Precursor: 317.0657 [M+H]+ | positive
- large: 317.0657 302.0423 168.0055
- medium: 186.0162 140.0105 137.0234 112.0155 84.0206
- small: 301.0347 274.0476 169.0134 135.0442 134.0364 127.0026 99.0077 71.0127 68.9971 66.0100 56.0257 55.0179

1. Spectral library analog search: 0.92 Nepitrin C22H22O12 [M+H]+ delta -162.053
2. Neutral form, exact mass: 316.0583
3. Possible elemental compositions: C16H12O7 (+0.4 ppm), C11H9N8O2P (-0.6 ppm), C10H13FN6OS2 (+2.5 ppm), C10H13F4N2O3P (-5.0 ppm); 41 CHNOPSFCl formulas within 5 ppm
4. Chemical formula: C16H12O7
5. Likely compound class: O-methylated flavonoids
6. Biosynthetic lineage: Shikimates and Phenylpropanoids / Flavonoids
7. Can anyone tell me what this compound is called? 6-Methoxyluteolin
8. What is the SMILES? COc1c(O)cc2oc(-c3ccc(O)c(O)c3)cc(=O)c2c1O
9. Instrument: Orbitrap ID-X, MSn scans merged into one pseudo-MS2
10. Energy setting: NCE 20/40/45/60 merged
